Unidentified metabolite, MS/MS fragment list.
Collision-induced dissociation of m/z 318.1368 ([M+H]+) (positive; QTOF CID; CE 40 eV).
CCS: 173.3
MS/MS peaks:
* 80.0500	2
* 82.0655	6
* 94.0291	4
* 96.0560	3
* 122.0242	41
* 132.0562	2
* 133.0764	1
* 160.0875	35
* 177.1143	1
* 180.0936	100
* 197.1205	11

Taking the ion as [M+H]+, the neutral mass is 318.1368 - 1.0073 = 317.1295 Da.
The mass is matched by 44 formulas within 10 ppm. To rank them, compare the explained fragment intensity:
C17H20ClN3O +0.1 ppm, 100%
C16H20N3O2P +0.7 ppm, 100%
C15H16FN5O2 +2.3 ppm, 100%
C18H15N5O +5.9 ppm, 100%
The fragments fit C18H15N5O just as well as C15H16FN5O2, but the true formula is C15H16FN5O2 (+2.3 ppm, RDBE 10).
Fragment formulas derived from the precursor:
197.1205 C9H14FN4+, loss of C6H3NO2
180.0936 C9H11FN3+, loss of C6H6N2O2
122.0242 C6H4NO2+, loss of C9H13FN4
94.0291 C5H4NO+, loss of C10H13FN4O
82.0655 C5H8N+, loss of C10H9FN4O2
Confirmed: c1(N2CC(F)CC2CNC(=O)c2ccc(O)nc2)cccnn1 (C15H16FN5O2).
